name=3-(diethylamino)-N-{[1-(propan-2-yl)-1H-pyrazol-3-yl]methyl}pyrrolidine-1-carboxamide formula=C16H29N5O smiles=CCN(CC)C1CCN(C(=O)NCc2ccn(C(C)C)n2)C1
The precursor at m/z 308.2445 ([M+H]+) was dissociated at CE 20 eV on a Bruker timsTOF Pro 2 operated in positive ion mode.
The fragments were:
(115.123,61) [C6H15N2+], (123.092,86) [C7H11N2+], (143.155,999) [C8H19N2+], (166.099,35) [C8H12N3O+], (308.245,47) [C16H30N5O+]
Collision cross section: 249.9
